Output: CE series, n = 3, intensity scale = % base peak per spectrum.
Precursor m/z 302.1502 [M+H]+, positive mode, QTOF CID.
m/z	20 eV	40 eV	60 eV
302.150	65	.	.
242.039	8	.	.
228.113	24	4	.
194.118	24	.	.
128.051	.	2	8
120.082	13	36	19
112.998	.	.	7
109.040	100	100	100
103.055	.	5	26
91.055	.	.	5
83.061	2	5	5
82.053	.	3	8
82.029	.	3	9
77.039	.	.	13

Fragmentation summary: 228.113 C13H14N3O+; 194.118 C11H16NO2+; 120.082 C8H10N+; 109.040 C5H5N2O+; 103.055 C8H7+; 77.039 C6H5+
Give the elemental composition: C16H19N3O3
Please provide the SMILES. CCOC(=O)C(Cc1ccccc1)NC(=O)c1cn[nH]c1C
